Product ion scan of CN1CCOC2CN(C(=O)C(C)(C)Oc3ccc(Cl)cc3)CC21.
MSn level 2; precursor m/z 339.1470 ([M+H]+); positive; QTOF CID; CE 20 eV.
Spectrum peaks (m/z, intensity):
S (> 30 %): 211.145	339.147 | M (5–30 %): 136.076	183.150 | W (≤ 5 %): 76.076
Ion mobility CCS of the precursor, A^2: 168.9
